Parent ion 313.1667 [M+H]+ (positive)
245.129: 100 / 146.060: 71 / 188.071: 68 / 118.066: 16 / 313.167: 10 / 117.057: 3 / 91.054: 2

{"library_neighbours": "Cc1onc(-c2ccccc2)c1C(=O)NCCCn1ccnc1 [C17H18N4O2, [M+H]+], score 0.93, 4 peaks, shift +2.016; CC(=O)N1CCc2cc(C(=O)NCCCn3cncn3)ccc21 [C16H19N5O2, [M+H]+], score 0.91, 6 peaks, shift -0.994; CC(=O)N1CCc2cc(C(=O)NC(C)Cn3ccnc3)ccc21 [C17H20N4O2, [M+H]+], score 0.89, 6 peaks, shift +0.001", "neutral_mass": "312.1586", "formula": "C17H20N4O2", "groups": "amide, benzene ring, imidazole", "smiles": "C(CCNC(=O)c1ccc2c(c1)CCN2C(C)=O)n1ccnc1", "name": "1-acetyl-N-[3-(1H-imidazol-1-yl)propyl]-2,3-dihydro-1H-indole-5-carboxamide", "instrument": "Bruker timsTOF Pro 2", "collision_energy": "stepped 20/40/60 eV", "ccs": "183.5"}
